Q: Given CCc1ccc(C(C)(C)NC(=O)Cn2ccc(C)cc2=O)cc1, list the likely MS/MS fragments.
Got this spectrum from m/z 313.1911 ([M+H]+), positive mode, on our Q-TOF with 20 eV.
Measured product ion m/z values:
85.098 2%; 147.120 27%; 147.124 42%; 150.054 100%; 180.128 3%
